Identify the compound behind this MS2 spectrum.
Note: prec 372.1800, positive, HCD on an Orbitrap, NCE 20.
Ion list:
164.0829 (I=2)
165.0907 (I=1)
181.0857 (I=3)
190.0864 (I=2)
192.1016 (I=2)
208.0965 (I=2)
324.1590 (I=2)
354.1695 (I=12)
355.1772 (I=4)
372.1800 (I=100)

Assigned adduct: [M+H]+. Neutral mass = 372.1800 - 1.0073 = 371.1727 Da.
Candidates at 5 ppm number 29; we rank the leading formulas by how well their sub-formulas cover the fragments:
C19H27F2NO2S -0.9 ppm, 100%
C21H25NO5 -1.5 ppm, 100%
C14H25N7O3S -3.3 ppm, 100%
C12H27FN5O5P -1.8 ppm, 73%
C13H27ClFN5O4 -2.3 ppm, 73%
Tie-break: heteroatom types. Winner C21H25NO5 (-1.5 ppm, RDBE 10); runner-up C14H25N7O3S needs more element kinds.
Product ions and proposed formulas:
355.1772 C21H25NO4+, loss of HO
354.1695 C21H24NO4+, loss of water (H2O)
Structure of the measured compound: Corynoxidine, C21H25NO5, COc1cc2c(cc1OC)C1Cc3ccc(OC)c(OC)c3C[N+]1([O-])CC2.
